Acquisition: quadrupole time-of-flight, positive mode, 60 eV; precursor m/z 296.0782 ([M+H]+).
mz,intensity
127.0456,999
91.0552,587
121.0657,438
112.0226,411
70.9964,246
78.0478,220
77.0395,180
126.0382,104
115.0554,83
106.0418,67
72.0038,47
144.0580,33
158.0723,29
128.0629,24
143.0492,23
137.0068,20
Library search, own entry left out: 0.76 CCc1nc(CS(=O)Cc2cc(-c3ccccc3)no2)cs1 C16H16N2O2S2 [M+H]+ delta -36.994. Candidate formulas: C7H14F4N3O3P (+0.1 ppm), C9H18ClF3NO2P (-2.2 ppm), C14H17NO2S2 (+2.9 ppm), C9H9F4N5O2 (+5.7 ppm), C7H17F3N3O2PS (-7.4 ppm); 42 CHNOPSFCl formulas within 10 ppm. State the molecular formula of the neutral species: C14H17NO2S2. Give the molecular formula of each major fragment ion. 127.0456 C6H9NS+, 126.0382 C6H8NS+, 121.0657 C8H9O+, 112.0226 C5H6NS+, 106.0418 C7H6O+, 91.0552 C7H7+, 78.0478 C6H6+, 77.0395 C6H5+. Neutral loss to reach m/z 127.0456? C8H9O2S. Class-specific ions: 91.0552 = benzyl/tropylium; 77.0395 = phenyl. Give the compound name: 2-ethyl-4-{[(3-methoxyphenyl)methanesulfinyl]methyl}-1,3-thiazole. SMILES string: CCc1nc(CS(=O)Cc2cccc(OC)c2)cs1.
